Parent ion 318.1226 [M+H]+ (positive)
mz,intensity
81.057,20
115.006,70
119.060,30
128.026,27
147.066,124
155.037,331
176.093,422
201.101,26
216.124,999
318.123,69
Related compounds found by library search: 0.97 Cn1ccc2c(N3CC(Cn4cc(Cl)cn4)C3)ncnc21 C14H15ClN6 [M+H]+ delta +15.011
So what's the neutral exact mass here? 317.1156
Which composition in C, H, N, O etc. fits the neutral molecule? C14H16ClN7
Assigned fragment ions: 216.124 C11H14N5+; 176.093 C8H10N5+; 155.037 C7H8ClN2+
Groups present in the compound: pyrazole; pyrimidine; aryl chloride
Compound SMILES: Cc1nc(N2CC(Cn3cc(Cl)cn3)C2)c2cnn(C)c2n1
Instrument: Orbitrap ID-X
CE: NCE 45%
